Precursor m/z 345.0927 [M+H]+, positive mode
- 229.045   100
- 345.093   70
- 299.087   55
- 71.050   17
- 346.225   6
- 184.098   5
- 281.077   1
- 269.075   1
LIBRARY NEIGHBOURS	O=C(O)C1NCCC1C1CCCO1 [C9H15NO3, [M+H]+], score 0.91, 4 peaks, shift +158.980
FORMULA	C14H17FN2O5S
FRAGMENTS	299.087 C13H16FN2O3S+, 229.045 C9H10FN2O2S+, 71.050 C4H7O+
SMILES	O=C(O)C1C(C2CCCO2)CCN1S(=O)(=O)c1cncc(F)c1
INSTRUMENT	Bruker timsTOF Pro 2
COLLISION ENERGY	20 eV
CCS	175.1
